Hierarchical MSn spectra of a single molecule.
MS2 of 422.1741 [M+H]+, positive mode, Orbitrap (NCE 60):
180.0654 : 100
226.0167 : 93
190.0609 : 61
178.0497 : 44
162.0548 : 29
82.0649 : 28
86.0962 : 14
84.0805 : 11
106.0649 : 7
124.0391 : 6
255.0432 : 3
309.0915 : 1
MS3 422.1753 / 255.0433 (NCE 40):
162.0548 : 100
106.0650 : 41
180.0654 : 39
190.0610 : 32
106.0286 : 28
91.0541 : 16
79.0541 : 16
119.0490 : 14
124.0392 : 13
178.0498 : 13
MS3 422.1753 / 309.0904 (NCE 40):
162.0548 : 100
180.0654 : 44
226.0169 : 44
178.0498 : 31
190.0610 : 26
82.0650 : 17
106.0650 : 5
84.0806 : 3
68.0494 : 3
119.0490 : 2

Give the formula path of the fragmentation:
C20H28N3O5S+, minus C10H17NO gives C10H11N2O4S+
C20H28N3O5S+, minus C6H11NO gives C14H17N2O4S+
Determine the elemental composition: C20H27N3O5S
Putative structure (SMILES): CC1Oc2ccc(S(=O)(=O)N3CCC(C(=O)NC4CCCC4)CC3)cc2NC1=O
Common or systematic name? N-cyclopentyl-1-[(2-methyl-3-oxo-3,4-dihydro-2H-1,4-benzoxazin-6-yl)sulfonyl]piperidine-4-carboxamide
